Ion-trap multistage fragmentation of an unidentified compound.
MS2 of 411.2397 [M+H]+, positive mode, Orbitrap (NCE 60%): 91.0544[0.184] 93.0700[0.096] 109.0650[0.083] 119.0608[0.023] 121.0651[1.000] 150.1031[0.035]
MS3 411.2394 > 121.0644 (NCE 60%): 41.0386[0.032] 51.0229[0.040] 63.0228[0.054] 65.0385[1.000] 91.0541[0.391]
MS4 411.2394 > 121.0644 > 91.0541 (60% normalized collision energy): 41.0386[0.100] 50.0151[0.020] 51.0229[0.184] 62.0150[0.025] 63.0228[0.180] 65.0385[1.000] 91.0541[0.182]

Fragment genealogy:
C23H31N4O3+ -(C15H22N4O2)-> C8H9O+ -(CH2O)-> C7H7+
1. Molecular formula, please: C23H30N4O3
2. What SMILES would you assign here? COc1ccccc1C1(C(=O)NC2CCCN(c3ccn(C)n3)C2=O)CCCCC1
